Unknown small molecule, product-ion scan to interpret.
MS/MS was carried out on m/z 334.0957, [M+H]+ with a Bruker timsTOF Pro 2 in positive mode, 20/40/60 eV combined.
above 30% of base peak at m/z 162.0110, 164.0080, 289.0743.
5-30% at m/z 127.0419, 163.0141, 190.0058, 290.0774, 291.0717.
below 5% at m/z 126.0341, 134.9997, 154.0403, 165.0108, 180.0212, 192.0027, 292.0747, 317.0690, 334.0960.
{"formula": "C16H16ClN3O3", "smiles": "COC1CC(C(N)=O)N(C(=O)c2ccc3ccc(Cl)cc3n2)C1"}
